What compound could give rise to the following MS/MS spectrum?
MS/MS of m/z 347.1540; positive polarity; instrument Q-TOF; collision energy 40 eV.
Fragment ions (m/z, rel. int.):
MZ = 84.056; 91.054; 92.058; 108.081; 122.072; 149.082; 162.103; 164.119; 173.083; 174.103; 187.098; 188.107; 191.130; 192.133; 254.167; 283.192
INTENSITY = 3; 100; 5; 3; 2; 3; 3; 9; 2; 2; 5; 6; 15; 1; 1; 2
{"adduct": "[M+H]+", "formula": "C17H22N4O2S", "smiles": "C1(c2nc(C)n[nH]2)CN(S(=O)(=O)Cc2ccccc2)CC1C1CC1"}
